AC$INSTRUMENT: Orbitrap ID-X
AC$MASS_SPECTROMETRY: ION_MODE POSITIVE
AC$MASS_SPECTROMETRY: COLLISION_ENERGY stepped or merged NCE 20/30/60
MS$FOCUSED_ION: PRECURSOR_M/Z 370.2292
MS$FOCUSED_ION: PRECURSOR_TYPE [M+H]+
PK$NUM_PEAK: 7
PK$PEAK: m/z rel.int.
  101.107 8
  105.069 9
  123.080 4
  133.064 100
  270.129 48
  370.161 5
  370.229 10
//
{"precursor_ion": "C22H29FN3O+", "fragments": "270.129 C17H17FNO+; 133.064 C9H9O+; 105.069 C8H9+; 101.107 C5H13N2+", "formula": "C22H28FN3O", "rdbe": "10", "groups": "amide; tertiary amine; benzene ring; piperazine; aryl fluoride", "smiles": "Cc1ccc(C(=O)NCC(c2ccc(F)cc2)N2CCN(C)CC2)cc1C"}
